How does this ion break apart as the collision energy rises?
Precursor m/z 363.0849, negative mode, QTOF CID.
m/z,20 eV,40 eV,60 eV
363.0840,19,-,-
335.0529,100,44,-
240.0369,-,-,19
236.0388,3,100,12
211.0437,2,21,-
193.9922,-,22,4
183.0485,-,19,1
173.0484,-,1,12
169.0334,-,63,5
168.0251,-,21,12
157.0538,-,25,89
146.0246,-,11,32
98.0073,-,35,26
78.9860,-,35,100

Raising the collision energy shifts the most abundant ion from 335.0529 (C15H15N2O3S2-) to 78.9860 (CH3O2S-).
{"adduct": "[M-H]-", "fragments": "335.0529 C15H15N2O3S2-, 240.0369 C13H8N2OS-, 236.0388 C11H10NO3S-, 193.9922 C8H4NO3S-, 169.0334 C8H9O2S-, 168.0251 C8H8O2S-, 98.0073 C4H4NS-, 78.9860 CH3O2S-", "formula": "C17H20N2O3S2", "smiles": "c1cc(C)c(C(=O)NC2(c3nc(C)cs3)CCC2)cc1S(C)(=O)=O"}
